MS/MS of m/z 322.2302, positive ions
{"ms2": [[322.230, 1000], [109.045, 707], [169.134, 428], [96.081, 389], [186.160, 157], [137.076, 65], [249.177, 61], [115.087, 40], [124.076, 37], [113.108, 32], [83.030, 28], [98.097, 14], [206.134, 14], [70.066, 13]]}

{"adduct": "[M+H]+", "neutral_mass": "321.2216", "candidate_formulas": "C16H33FNO2P (-1.2 ppm), C17H33ClFNO (-1.7 ppm), C18H31N3S (-2.9 ppm), C18H28FN3O (+4.0 ppm), C17H36ClNS (-8.6 ppm); 12 CHNOPSFCl formulas within 10 ppm", "formula": "C18H28FN3O", "fragments": "249.177 C15H22FN2+; 186.160 C9H20N3O+; 169.134 C9H17N2O+; 137.076 C9H10F+; 124.076 C7H10NO+; 115.087 C5H11N2O+; 109.045 C7H6F+; 96.081 C6H10N+", "name": "2-(4-{[1-(2-fluorophenyl)propyl]amino}piperidin-1-yl)-N,N-dimethylacetamide", "smiles": "CCC(NC1CCN(CC(=O)N(C)C)CC1)c1ccccc1F", "instrument": "Bruker timsTOF Pro 2", "collision_energy": "stepped 20/40/60 eV", "ccs": "175.8"}
